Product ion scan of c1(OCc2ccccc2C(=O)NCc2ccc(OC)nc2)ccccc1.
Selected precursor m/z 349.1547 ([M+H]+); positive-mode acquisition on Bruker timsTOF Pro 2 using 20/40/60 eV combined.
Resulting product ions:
x=349.1553 y=32 | x=255.1137 y=19 | x=226.0870 y=7 | x=211.0758 y=15 | x=137.0716 y=36 | x=122.0606 y=100 | x=119.0496 y=17 | x=91.0544 y=8.
CCS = 177.5
